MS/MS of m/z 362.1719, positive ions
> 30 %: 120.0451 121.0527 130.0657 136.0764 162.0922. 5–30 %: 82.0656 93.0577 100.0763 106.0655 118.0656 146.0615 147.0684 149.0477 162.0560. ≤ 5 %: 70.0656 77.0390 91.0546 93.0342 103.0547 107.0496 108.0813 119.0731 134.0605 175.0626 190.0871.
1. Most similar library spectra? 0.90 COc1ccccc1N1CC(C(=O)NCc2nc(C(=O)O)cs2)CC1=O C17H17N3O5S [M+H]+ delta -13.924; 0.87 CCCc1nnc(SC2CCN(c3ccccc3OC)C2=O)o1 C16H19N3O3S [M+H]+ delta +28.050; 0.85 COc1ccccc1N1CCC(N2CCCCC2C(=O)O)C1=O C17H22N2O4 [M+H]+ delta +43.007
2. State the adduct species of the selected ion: [M+H]+
3. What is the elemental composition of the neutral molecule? C18H23N3O5
4. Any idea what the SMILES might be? COc1ccccc1N1CC(C(=O)NC2(C(N)=O)CCOCC2)CC1=O
5. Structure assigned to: N-(4-carbamoyloxan-4-yl)-1-(2-methoxyphenyl)-5-oxopyrrolidine-3-carboxamide
6. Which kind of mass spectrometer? Bruker timsTOF Pro 2
7. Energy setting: 60 eV
8. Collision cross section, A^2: 184.9
